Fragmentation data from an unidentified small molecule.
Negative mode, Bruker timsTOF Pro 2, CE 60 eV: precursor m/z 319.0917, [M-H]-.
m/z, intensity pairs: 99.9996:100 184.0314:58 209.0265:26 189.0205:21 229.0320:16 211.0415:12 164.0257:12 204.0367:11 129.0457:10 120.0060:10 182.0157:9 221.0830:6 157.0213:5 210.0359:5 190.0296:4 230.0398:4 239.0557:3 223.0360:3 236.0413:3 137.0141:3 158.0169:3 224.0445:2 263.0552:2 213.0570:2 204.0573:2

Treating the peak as [M-H]- leaves a neutral of 319.0917 + 1.0073 = 320.0990 Da.
69 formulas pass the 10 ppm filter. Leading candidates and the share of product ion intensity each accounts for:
C7H19F2N6O2PS -1.9 ppm, 93%
C14H11F3N6 -2.4 ppm, 94%
C9H14F2N8OS +3.3 ppm, 93%
C13H18F2N2O3S -5.1 ppm, 89%
Fragment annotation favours C14H11F3N6, with a -2.4 ppm error and RDBE of 11.
Fragment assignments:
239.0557 C10H6F3N4-, loss of C4H4N2
223.0360 C10H4F3N3-, loss of C4H6N3
204.0367 C10H4F2N3-, loss of C4H6FN3
184.0314 C10H3FN3-, loss of C4H7F2N3
182.0157 C10HFN3-, loss of C4H9F2N3
Fragment-to-structure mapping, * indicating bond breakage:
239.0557 *Nc1cc(C(F)(F)F)nc(-c2ccncc2)n1
223.0360 *c1cc(C(F)(F)F)nc(-c2ccncc2)n1
The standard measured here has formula C14H11F3N6 and structure Cc1n[nH]cc1Nc1cc(C(F)(F)F)nc(-c2ccncc2)n1.
